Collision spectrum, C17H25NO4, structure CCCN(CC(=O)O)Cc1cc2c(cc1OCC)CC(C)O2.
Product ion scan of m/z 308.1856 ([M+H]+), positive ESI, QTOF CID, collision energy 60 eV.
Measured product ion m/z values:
91.0546 100
77.0392 25
147.0811 19
103.0547 18
117.0704 16
119.0496 14
79.0547 13
105.0703 12
Ion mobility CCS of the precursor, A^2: 173.3
